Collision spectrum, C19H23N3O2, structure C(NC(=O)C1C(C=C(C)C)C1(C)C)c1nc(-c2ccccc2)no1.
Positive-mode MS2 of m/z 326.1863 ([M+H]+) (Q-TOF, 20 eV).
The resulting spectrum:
>30%: 123.1171, 151.1121 | 5-30%: 81.0701, 109.1014, 145.0397, 176.0824, 180.1385, 202.0612, 326.1864 | <5%: 69.0701, 83.0491, 109.0647, 133.1012, 208.1330, 216.1137, 270.1235
